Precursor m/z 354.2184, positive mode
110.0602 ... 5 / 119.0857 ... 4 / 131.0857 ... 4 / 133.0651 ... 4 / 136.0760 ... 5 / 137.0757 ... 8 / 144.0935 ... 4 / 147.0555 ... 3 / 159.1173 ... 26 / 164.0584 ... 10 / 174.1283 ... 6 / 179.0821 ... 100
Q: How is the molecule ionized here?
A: [M+H]+
Q: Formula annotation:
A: C21H27N3O2
Q: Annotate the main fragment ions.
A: 179.0821 C9H11N2O2+, 174.1283 C12H16N+, 164.0584 C8H8N2O2+, 159.1173 C12H15+, 144.0935 C11H12+, 136.0760 C8H10NO+, 119.0857 C9H11+, 110.0602 C6H8NO+
Q: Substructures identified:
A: methoxy; urea; benzene ring; pyridine; pyrrolidine
Q: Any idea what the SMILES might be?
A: COc1cnccc1C(C)NC(=O)N1CCCC1c1c(C)cccc1C
Q: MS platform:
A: Bruker timsTOF Pro 2
Q: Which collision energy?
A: 40 eV
Q: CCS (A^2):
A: 190.3
